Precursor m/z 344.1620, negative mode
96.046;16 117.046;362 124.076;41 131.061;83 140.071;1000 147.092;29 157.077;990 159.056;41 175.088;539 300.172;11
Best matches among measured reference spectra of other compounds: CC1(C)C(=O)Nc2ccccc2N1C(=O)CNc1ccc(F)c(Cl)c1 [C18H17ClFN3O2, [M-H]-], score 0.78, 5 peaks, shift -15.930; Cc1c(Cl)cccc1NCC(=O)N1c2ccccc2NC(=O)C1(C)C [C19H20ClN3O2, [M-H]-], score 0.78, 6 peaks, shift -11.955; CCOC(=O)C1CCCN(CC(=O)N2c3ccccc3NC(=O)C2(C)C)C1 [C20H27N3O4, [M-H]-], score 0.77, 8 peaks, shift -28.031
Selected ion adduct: [M-H]-
Possible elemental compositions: C18H23N3O4 (+1.2 ppm), C12H28ClN3O6 (+7.6 ppm), C10H24FN5O7 (+9.6 ppm); 48 CHNOPSFCl formulas within 10 ppm
Formula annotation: C18H23N3O4
Identify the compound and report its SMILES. CC1(C)C(=O)Nc2ccccc2N1C(=O)CN1CCCC(C(=O)O)C1
Instrument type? Bruker timsTOF Pro 2
Collision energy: 40 eV
Collision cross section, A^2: 172.9
